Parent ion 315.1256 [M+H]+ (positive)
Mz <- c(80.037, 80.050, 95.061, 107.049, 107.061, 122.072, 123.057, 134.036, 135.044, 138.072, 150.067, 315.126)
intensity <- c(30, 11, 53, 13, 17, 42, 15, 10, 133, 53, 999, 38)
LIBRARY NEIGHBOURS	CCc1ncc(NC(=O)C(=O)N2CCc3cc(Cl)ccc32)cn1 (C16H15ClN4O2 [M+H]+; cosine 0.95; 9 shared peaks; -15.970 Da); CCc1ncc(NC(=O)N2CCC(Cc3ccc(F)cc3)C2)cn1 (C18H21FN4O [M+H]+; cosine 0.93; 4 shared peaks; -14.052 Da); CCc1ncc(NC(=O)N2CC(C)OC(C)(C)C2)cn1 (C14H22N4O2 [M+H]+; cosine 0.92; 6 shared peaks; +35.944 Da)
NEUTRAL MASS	314.1179
CANDIDATE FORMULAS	C16H15FN4O2 (+1.3 ppm), C15H22O5S (-1.5 ppm), C16H18N4OS (-5.8 ppm); 47 CHNOPSFCl formulas within 10 ppm
FORMULA	C16H15FN4O2
SMILES	CCc1ncc(NC(=O)C(=O)N2CCc3cccc(F)c32)cn1
NAME	N-(2-ethylpyrimidin-5-yl)-2-(7-fluoro-2,3-dihydro-1H-indol-1-yl)-2-oxoacetamide
INSTRUMENT	Bruker timsTOF Pro 2
COLLISION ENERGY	20/40/60 eV combined
CCS	177.6
